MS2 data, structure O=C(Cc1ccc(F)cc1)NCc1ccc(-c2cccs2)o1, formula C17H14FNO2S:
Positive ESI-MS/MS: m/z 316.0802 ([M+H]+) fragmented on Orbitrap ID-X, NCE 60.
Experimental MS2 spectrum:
{"m_z": [91.0538,110.9895,129.9953,134.0182,135.0260,163.0211], "height": [37,16,2,6,25,100]}
